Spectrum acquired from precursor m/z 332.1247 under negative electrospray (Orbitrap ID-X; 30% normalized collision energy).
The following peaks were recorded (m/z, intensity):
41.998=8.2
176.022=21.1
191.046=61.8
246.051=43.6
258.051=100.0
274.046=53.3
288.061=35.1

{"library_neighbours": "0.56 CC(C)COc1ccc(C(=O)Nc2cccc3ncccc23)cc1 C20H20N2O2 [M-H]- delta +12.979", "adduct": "[M-H]-", "neutral_mass": "333.1325", "candidate_formulas": "C16H19N3O5 (-1.5 ppm), C11H19F4N3O4 (+2.4 ppm), C9H25ClN5O4P (-3.9 ppm); 23 CHNOPSFCl formulas within 5 ppm", "formula": "C16H19N3O5", "precursor_ion": "C16H18N3O5-", "fragments": "288.061 C13H10N3O5-; 274.046 C12H8N3O5-; 258.051 C12H8N3O4-; 246.051 C11H8N3O4-; 191.046 C9H7N2O3-; 176.022 C8H4N2O3-; 41.998 CNO-", "smiles": "COC1=Cc2c(nc3n(c2=O)C(C)C(=O)NC3(O)C(C)C)OC=C1"}
